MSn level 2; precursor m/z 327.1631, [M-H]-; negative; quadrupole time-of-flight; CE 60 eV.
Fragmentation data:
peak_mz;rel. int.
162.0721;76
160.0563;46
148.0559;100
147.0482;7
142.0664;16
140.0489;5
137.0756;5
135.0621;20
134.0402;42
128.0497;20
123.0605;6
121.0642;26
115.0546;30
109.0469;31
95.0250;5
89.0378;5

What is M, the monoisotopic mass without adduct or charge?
328.1699
Predicted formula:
C18H21FN4O
Top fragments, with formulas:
162.0721 C10H9FN-, 160.0563 C10H7FN-, 148.0559 C9H7FN-, 134.0402 C8H5FN-, 109.0469 C7H6F-
What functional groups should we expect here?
urea; benzene ring; pyrazole; aryl fluoride
What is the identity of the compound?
N-(3-cyclopropyl-1-methyl-1H-pyrazol-4-yl)-6-fluoro-8-methyl-1,2,3,4-tetrahydroisoquinoline-2-carboxamide
Any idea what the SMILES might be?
N(C(=O)N1CCc2cc(F)cc(C)c2C1)c1cn(C)nc1C1CC1
